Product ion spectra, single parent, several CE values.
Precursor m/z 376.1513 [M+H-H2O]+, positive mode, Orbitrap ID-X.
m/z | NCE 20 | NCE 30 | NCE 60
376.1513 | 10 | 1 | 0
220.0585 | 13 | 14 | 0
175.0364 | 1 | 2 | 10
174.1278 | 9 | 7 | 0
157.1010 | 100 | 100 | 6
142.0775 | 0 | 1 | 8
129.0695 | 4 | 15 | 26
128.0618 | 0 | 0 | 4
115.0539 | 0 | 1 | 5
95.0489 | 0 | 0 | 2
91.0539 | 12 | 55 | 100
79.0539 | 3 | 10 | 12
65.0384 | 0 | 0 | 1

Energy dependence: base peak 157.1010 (C12H13+) at low CE -> 91.0539 (C7H7+) at high CE.
{"fragments": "220.0585 C9H9F3NO2+, 157.1010 C12H13+, 129.0695 C10H9+, 91.0539 C7H7+, 79.0539 C6H7+", "formula": "C21H22F3NO3", "smiles": "O=C(Cc1ccc(OC(F)(F)F)cc1)NC1CCC(O)(c2ccccc2)CC1"}
